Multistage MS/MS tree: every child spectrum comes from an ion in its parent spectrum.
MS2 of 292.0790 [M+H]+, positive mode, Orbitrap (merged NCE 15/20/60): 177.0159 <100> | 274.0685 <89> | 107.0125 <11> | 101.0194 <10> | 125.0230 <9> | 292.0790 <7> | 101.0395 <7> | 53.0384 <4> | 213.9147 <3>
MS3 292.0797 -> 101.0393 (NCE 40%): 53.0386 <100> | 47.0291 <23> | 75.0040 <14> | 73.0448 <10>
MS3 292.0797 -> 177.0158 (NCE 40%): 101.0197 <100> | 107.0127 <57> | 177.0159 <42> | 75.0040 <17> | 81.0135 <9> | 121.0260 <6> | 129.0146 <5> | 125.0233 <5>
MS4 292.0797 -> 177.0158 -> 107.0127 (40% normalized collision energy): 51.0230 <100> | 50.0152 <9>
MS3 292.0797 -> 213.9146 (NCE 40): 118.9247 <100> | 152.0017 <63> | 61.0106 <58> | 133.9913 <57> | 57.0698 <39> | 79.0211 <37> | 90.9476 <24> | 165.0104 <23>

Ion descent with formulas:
C12H13F3NO4+ -(C5H9NO2)-> C7H4F3O2+ -(CHF3)-> C6H3O2+
{"formula": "C12H12F3NO4", "smiles": "Cc1occ(C(F)(F)F)c1C(=O)NCC1(C(=O)O)CC1"}
